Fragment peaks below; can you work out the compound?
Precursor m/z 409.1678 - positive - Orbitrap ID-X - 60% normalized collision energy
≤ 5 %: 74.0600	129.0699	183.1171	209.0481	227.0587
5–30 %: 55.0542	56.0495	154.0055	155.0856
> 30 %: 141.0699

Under [M+H]+, neutral M equals 409.1678 - 1.0073 = 408.1605 Da.
77 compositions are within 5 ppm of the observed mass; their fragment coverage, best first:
C24H25ClN2O2 +0.2 ppm, 100%
C23H25N2O3P +0.6 ppm, 100%
C19H22F2N4O4 -1.0 ppm, 100%
Coverage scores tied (C24H25ClN2O2, C23H25N2O3P); formula set to C24H25ClN2O2 (+0.2 ppm, RDBE 13).
Explained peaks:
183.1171 C14H15+, loss of C10H11ClN2O2
154.0055 C7H5ClNO+, loss of C17H21NO
141.0699 C11H9+, loss of C13H17ClN2O2
56.0495 C3H6N+, loss of C21H20ClNO2
55.0542 C4H7+, loss of C20H19ClN2O2
Fragment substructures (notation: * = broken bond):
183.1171 *C(C)(C)Cc1ccc2ccccc2c1
154.0055 *Oc1cccc(Cl)c1C#N
141.0699 *Cc1ccc2ccccc2c1
56.0495 *NC(*)(C)C
Best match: CC(C)(Cc1ccc2ccccc2c1)NCC(O)COc1cccc(Cl)c1C#N [C24H25ClN2O2]
What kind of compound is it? Benzenoids > Naphthalenes
